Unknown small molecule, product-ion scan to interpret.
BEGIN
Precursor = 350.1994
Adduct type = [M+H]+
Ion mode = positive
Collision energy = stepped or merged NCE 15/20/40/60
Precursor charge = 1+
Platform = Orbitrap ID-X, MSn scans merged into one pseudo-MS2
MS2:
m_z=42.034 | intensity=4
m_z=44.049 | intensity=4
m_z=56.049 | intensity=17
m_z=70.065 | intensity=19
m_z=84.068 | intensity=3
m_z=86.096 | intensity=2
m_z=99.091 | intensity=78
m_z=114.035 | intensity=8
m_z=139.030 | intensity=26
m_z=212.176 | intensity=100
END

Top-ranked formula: C17H24FN5O2
Write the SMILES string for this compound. O=C(CN1CCN(C(=O)Nc2ccc(F)cn2)CC1)N1CCCCC1
